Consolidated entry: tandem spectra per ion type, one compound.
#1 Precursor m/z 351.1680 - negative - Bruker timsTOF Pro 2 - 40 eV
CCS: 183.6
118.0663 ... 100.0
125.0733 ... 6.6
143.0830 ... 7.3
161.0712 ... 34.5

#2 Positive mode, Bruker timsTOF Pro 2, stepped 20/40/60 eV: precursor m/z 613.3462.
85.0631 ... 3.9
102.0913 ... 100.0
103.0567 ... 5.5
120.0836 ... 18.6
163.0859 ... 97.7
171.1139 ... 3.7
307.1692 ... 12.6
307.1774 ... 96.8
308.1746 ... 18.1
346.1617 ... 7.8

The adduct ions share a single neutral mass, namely 306.1698 from 351.1680 as [M+HCOO]-; 306.1695 from 613.3462 as [2M+H]+.
{"formula": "C15H22N4O3", "fragments": "from the [2M+H]+ precursor, 120.0836 C8H10N+; 103.0567 C8H7+", "smiles": "C(C)(NC(=O)NCC1CCCO1)c1ccc(NC(N)=O)cc1", "name": "1-{1-[4-(carbamoylamino)phenyl]ethyl}-3-[(oxolan-2-yl)methyl]urea"}
